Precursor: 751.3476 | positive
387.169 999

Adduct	[2M+Na]+
Formula	C22H24N2O3
Instrument	Bruker timsTOF Pro 2
Collision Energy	20 eV
Ccs	274.7
